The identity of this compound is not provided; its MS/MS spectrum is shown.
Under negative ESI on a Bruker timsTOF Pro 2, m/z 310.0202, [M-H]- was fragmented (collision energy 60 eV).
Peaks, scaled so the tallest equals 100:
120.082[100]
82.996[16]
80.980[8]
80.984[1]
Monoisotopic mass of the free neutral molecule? 311.0286
Write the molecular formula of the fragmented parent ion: C13H12NO4S2-
For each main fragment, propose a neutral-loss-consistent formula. 120.082 C8H10N-, 82.996 C4H3S-, 80.980 C4HS-
What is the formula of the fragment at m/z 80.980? C4HS-
What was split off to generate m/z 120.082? C5H2O4S2
What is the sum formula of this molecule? C13H13NO4S2
Ring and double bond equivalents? 8
Which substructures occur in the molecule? carboxylic acid, aniline nitrogen, sulfonamide, benzene ring, thiophene
Inferred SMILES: Cc1cccc(NS(=O)(=O)c2cc(C(=O)O)cs2)c1C
